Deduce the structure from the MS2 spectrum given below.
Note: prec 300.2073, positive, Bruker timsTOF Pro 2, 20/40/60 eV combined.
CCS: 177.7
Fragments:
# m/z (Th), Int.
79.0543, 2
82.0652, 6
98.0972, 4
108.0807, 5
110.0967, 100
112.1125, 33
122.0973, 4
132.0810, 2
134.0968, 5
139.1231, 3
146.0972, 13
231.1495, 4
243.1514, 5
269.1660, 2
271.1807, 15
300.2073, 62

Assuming [M+H]+, what neutral mass results? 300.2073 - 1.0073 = 299.2000 Da.
A 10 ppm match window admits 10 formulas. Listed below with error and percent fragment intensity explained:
C18H25N3O +0.9 ppm, 100%
C15H26FN3O2 -2.9 ppm, 91%
C11H22FN9 +6.0 ppm, 97%
m/z 243.1514 cannot arise from C11H22FN9, but from C18H25N3O it is readily C15H19N2O+.
With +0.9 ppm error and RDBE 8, C18H25N3O fits the fragments better than the alternatives.
Identify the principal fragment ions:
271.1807 C17H23N2O+, loss of CH3N
243.1514 C15H19N2O+, loss of C3H7N
146.0972 C10H12N+, loss of C8H14N2O
134.0968 C9H12N+, loss of C9H14N2O
122.0973 C8H12N+, loss of C10H14N2O
112.1125 C7H14N+, loss of C11H12N2O
110.0967 C7H12N+, loss of C11H14N2O
108.0807 C7H10N+, loss of C11H16N2O
82.0652 C5H8N+, loss of C13H18N2O
Annotated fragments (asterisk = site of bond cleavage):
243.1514 *C(*)C1(NCC(=O)N2c3ccccc3CC2C)CC1
134.0968 *N1c2ccccc2CC1C
112.1125 *C1(C2CCNC2)CC1
110.0967 *C1(C2CCNC2)CC1
Compound: CC1Cc2ccccc2N1C(=O)CNC1(C2CCNC2)CC1; Formula: C18H25N3O
